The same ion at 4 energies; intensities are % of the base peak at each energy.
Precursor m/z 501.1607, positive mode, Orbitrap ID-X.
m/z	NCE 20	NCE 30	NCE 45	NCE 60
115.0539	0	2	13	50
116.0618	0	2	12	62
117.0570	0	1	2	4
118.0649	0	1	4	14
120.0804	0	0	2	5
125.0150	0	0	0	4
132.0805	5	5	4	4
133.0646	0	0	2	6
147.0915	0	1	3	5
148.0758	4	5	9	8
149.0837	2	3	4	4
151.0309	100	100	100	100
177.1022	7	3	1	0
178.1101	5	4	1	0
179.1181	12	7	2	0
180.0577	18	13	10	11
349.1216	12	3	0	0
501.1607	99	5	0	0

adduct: [M+H]+
fragments: 349.1216 C17H21N2O4S+; 180.0577 C10H11ClN+; 179.1181 C10H15N2O+; 151.0309 C9H8Cl+; 118.0649 C8H8N+; 116.0618 C9H8+; 115.0539 C9H7+
formula: C26H29ClN2O4S
smiles: COc1ccc(S(=O)(=O)N(CCO)c2ccccc2CN(C)CC=Cc2ccc(Cl)cc2)cc1
name: kn-93
